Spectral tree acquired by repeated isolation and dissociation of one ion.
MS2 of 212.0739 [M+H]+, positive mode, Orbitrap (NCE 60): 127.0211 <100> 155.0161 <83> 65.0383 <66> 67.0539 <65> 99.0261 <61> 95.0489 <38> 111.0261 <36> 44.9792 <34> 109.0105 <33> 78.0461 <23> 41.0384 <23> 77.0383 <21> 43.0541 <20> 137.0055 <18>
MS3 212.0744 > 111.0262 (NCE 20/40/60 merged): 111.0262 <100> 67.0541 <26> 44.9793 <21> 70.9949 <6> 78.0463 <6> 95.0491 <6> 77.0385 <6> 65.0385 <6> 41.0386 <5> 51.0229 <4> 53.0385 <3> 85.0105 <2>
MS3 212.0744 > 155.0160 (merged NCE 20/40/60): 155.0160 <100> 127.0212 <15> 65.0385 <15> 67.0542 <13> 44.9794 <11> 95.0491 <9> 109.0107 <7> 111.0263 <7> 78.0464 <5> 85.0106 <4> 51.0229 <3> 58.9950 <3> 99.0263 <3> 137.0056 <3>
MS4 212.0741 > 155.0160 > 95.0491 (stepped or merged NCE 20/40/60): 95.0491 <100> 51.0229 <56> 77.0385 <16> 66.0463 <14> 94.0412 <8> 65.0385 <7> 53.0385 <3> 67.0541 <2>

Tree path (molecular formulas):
C10H14NO2S+ -(C4H7NO2)-> C6H7S+
C10H14NO2S+ -(C3H7N)-> C7H7O2S+ -(COS)-> C6H7O+
What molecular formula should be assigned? C10H13NO2S
Tentative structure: CC(C)N1Cc2cc(C(=O)O)sc2C1
